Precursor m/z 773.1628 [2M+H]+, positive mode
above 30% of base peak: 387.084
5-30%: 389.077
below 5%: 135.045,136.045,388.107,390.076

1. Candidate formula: C19H18N2O3S2
2. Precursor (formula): C38H37N4O6S4+
3. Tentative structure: C1CN(C(=O)c2cc3sccc3s2)CCN1C(=O)c1ccccc1OC
4. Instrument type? Bruker timsTOF Pro 2
5. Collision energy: 20 eV
6. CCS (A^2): 281.6
